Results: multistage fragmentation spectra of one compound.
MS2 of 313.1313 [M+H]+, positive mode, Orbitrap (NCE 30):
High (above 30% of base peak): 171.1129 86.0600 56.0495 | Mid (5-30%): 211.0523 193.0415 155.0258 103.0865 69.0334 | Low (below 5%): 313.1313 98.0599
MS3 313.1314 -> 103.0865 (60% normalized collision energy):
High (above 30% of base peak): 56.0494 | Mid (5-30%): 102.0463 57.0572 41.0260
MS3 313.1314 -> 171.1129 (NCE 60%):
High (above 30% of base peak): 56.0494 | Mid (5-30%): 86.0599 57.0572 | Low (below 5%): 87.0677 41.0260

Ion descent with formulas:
C15H22ClN2O3+ -(C11H11ClO2)-> C4H11N2O+
C15H22ClN2O3+ -(C7H7ClO)-> C8H15N2O2+
Neutral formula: C15H21ClN2O3. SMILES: C1COCCN1NC(=O)CCCOc1ccc(Cl)cc1C.
